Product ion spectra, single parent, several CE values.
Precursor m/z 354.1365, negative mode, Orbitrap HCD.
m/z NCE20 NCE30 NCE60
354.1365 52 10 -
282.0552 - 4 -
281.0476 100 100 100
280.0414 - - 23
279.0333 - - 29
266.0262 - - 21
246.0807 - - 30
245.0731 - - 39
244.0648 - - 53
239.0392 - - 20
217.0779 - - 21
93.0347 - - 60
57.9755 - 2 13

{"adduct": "[M-H]-", "fragments": "281.0476 C16H10ClN2O-; 280.0414 C16H9ClN2O-; 279.0333 C16H8ClN2O-; 239.0392 C14H8ClN2-; 217.0779 C15H9N2-; 93.0347 C6H5O-", "formula": "C20H22ClN3O", "class": "Quinolines and derivatives / Aminoquinolines and derivatives", "smiles": "CCN(CC)Cc1cc(Nc2ccnc3cc(Cl)ccc23)ccc1O", "name": "amodiaquine"}
